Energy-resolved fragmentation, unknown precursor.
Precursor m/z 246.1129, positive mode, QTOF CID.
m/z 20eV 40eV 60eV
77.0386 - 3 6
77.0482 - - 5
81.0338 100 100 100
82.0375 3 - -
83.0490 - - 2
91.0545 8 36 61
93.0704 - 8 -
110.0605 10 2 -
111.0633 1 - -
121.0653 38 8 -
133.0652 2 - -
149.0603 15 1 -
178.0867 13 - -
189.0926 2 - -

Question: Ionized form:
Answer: [M+H]+
Question: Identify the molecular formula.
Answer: C14H15NO3
Question: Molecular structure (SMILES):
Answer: Cc1cccc(OCC(=O)NCc2ccco2)c1
Question: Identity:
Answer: N-[(furan-2-yl)methyl]-2-(3-methylphenoxy)acetamide
